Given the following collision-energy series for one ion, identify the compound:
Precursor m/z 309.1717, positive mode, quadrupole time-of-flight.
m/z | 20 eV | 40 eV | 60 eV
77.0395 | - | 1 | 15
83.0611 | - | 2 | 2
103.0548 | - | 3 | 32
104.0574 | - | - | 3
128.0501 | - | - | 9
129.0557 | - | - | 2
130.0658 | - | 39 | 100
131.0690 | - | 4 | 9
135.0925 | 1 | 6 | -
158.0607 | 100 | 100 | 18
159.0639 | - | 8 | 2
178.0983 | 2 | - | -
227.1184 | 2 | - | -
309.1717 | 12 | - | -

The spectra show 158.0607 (C10H8NO+) as the strongest signal at low energy, with 130.0658 (C9H8N+) taking its place at high energy.
Adduct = [M+H]+
Formula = C18H20N4O
Smiles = Cn1nccc1C1CCCN1C(=O)c1cccc2c1ccn2C
